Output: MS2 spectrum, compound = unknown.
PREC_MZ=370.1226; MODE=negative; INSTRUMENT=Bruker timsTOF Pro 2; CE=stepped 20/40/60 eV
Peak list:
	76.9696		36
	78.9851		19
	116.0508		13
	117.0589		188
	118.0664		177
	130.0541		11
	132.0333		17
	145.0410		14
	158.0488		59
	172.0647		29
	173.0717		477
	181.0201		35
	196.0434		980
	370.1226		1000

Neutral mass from [M-H]-: 370.1226 + 1.0073 = 371.1299 Da.
Of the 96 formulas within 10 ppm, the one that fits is C19H21N3O3S (-1.3 ppm, RDBE 11).
Main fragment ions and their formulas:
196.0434 C9H10NO2S-, loss of C10H10N2O
173.0717 C10H9N2O-, loss of C9H11NO2S
158.0488 C9H6N2O-, loss of C10H14NO2S
118.0664 C8H8N-, loss of C11H12N2O3S
117.0589 C8H7N-, loss of C11H13N2O3S
Substructure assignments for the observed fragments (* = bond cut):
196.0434 *C(C)c1ccc(NS(C)(=O)=O)cc1
173.0717 *Nc1ccc2nc(C3CC3)oc2c1
158.0488 *c1nc2ccc(NC(*)C)cc2o1
Taken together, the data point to CC(Nc1ccc2nc(C3CC3)oc2c1)c1ccc(NS(C)(=O)=O)cc1 (C19H21N3O3S).
